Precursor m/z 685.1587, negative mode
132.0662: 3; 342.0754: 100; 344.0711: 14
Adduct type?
[2M-H]-
Q: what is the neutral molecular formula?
C15H18ClNO6
Tentative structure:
C(COC)N(CC(=O)O)C(=O)Cc1cc(Cl)c2c(c1)OCCO2
Which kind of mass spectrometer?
Bruker timsTOF Pro 2
Which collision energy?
20 eV
Collision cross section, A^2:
239.4
